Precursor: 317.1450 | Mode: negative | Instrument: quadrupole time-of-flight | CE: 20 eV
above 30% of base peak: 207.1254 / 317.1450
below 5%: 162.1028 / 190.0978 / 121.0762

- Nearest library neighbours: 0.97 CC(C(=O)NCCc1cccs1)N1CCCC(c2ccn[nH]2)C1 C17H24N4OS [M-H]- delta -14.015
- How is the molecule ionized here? [M-H]-
- What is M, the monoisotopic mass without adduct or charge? 318.1514
- Possible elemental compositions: C16H22N4OS (+2.7 ppm), C10H25Cl2FN6 (+6.6 ppm), C11H22F4N4S (+6.7 ppm), C9H23FN4O7 (-8.8 ppm); 33 CHNOPSFCl formulas within 10 ppm
- Empirical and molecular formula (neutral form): C16H22N4OS
- Which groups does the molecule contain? amide; tertiary amine; piperidine; thiophene; pyrazole
- Any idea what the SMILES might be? O=C(CN1CCCC(c2ccn[nH]2)C1)NCCc1cccs1
